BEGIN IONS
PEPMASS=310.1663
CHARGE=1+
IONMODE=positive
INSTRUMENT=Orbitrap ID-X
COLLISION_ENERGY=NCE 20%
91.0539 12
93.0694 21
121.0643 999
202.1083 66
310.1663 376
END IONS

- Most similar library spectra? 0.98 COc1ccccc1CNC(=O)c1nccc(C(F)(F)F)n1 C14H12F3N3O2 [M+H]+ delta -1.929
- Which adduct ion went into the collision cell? [M+H]+
- So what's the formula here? C17H19N5O
- Neutral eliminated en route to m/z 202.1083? C7H8O
- Functional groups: methoxy, benzene ring, pyrazole, pyrimidine
- Proposed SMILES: COc1ccccc1CNc1cc(-n2nc(C)cc2C)ncn1
